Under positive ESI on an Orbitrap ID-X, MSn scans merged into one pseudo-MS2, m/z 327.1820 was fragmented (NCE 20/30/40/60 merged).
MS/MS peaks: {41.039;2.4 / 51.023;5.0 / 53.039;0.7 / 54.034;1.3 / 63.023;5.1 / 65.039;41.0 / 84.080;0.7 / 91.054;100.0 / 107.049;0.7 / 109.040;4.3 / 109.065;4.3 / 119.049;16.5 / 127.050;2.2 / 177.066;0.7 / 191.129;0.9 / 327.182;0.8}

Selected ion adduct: [M+H]+
MONOISOTOPIC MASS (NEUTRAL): 326.1743
Annotated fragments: 119.049 C8H7O+; 91.054 C7H7+; 65.039 C5H5+
What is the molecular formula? C18H22N4O2
Functional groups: amide; benzene ring; piperidine; pyrazole
Output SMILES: Cc1cc(C(=O)N2CCC(NC(=O)c3ccccc3C)CC2)n[nH]1
